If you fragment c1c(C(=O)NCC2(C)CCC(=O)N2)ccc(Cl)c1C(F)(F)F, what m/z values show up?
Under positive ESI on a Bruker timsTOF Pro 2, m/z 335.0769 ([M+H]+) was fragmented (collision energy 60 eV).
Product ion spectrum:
tall	178.988
medium	144.019 206.984
Ion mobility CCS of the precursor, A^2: 178.4
